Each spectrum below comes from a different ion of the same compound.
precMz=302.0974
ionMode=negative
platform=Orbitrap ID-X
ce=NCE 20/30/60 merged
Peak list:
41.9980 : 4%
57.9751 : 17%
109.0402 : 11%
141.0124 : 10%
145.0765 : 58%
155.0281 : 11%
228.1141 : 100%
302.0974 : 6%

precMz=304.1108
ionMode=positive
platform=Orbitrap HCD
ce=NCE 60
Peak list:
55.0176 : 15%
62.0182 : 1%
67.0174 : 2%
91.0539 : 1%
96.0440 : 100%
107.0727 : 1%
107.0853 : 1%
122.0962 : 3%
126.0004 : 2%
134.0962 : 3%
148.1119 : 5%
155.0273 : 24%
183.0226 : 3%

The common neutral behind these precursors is 303.1047 from 302.0974 as [M-H]-; 303.1035 from 304.1108 as [M+H]+.
FORMULA: C15H17N3O2S
FRAGMENTS: from the [M-H]- precursor, 145.0765 C9H9N2-; 109.0402 C5H5N2O-; 41.9980 CNO-
SMILES: C1(Oc2cnccn2)CCC(NC(=O)c2cccs2)CC1
